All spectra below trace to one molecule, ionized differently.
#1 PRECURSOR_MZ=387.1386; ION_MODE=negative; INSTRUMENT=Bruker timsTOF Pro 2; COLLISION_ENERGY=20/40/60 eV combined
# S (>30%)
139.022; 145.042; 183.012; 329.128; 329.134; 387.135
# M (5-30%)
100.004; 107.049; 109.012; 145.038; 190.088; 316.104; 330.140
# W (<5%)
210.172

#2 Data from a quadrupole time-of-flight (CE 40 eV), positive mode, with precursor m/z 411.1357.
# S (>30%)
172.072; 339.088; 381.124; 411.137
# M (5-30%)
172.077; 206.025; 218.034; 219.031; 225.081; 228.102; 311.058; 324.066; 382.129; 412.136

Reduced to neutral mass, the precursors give 388.1459 from 387.1386 as [M-H]-; 388.1465 from 411.1357 as [M+Na]+.
{"formula": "C20H24N2O4S", "fragments": "from the [M+Na]+ precursor, 382.129 C19H23N2NaO3S+, 381.124 C19H22N2NaO3S+, 324.066 C16H15NNaO3S+, 206.025 C8H9NNaO2S+, 172.072 C9H11NNaO+", "smiles": "CCC(NC(=O)c1cc2c(s1)CCOC2)c1ccccc1OCC(=O)NC"}
